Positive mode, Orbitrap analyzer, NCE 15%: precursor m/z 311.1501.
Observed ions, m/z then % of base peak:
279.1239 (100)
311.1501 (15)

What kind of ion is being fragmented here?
[M+H]+
What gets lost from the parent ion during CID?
CH4O (methanol) to 279.1239
Give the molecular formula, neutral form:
C17H18N4O2
Molecular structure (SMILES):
COc1ccccc1C(CNc1ncnc2cnccc12)OC
